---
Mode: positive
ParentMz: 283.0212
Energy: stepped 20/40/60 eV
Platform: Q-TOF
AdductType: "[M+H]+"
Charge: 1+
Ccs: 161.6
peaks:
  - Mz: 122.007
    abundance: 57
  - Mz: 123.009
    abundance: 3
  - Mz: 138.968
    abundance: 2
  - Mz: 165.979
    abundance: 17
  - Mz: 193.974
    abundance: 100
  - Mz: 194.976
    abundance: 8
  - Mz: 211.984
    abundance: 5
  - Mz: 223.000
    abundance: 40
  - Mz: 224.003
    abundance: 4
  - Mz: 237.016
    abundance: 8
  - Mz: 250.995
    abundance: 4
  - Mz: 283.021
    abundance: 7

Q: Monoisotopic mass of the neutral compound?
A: 282.0133
Q: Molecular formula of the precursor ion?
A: C11H11N2O3S2+
Q: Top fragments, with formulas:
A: 250.995 C10H7N2O2S2+, 237.016 C10H9N2OS2+, 223.000 C9H7N2OS2+, 193.974 C8H4NOS2+, 165.979 C7H4NS2+
Q: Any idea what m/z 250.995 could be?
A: C10H7N2O2S2+
Q: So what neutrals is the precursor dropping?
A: CH4O (methanol) to 250.995, CH2O2 (formic acid (or H2O + CO)) to 237.016
Q: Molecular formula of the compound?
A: C11H10N2O3S2
Q: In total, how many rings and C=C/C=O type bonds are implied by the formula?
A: 8
Q: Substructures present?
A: ester, amide, methoxy, thiophene, thiazole
Q: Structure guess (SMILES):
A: c1ccc(-c2nc(C(=O)NCC(=O)OC)cs2)s1
